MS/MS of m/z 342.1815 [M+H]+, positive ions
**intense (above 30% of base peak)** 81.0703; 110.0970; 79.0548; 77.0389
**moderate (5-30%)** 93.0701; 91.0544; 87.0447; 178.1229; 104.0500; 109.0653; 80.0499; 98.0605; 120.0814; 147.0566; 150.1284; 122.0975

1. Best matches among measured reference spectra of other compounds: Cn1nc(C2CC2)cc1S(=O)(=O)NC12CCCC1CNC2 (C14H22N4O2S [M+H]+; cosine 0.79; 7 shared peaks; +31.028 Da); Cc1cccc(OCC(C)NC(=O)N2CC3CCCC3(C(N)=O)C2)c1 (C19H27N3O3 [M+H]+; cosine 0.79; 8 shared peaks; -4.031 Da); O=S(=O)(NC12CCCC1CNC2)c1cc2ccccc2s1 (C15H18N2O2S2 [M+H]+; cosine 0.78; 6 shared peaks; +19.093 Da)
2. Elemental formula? C19H23N3O3
3. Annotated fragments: 110.0970 C7H12N+, 81.0703 C6H9+, 79.0548 C6H7+
4. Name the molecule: 4-[(3aS,6aS)-3a-(3-phenyl-1,2,4-oxadiazol-5-yl)-octahydrocyclopenta[c]pyrrol-2-yl]butanoic acid
5. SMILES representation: c1(-c2noc(C34CCCC3CN(CCCC(=O)O)C4)n2)ccccc1
6. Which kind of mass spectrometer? Bruker timsTOF Pro 2
7. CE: 60 eV
8. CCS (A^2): 179.4
